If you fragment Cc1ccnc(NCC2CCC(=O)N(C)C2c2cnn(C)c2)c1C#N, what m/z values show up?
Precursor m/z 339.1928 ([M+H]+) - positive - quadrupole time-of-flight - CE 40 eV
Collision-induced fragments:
#mass/charge|rel. int.
80.050|2
94.066|7
95.061|7
117.045|3
119.061|4
120.082|2
121.077|91
133.076|100
135.093|8
146.072|53
147.092|14
149.108|10
163.087|45
175.087|18
194.129|63
206.130|10
